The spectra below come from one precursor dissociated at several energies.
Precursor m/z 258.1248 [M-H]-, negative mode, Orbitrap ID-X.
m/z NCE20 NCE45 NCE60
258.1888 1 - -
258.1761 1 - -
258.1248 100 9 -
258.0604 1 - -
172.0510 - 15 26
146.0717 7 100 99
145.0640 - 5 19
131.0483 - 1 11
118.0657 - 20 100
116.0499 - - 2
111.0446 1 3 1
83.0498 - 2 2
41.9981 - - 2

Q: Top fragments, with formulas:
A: 172.0510 C9H6N3O-; 146.0717 C8H8N3-; 145.0640 C8H7N3-; 131.0483 C7H5N3-
Q: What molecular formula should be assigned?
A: C14H17N3O2
Q: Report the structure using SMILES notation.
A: Cc1[nH]nc2cc(NC(=O)C3CCOCC3)ccc12
Q: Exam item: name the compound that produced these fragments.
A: N-(3-methyl-1H-indazol-6-yl)oxane-4-carboxamide
